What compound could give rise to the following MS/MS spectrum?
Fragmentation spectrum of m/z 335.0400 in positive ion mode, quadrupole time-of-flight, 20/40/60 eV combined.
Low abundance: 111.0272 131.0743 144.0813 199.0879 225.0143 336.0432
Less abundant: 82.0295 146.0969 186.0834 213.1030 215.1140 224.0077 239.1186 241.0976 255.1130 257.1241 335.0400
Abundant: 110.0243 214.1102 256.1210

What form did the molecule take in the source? [M+H]+. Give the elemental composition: C15H15BrN2O2. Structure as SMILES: Cc1cc(Br)c2c(c1)CCCN2C(=O)c1coc(C)n1. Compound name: 8-bromo-6-methyl-1-(2-methyl-1,3-oxazole-4-carbonyl)-1,2,3,4-tetrahydroquinoline.
